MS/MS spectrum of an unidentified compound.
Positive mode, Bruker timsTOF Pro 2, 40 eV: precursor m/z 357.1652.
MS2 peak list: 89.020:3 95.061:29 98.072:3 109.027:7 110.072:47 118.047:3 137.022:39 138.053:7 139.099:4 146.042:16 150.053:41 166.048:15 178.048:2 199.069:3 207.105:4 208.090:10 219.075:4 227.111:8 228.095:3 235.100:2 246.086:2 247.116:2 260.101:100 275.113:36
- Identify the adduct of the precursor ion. [M+H]+
- What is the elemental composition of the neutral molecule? C15H19F3N6O
- Can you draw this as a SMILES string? CCc1nc(CN2CCC(c3nc(C4CC4)no3)(C(F)(F)F)C2)n[nH]1
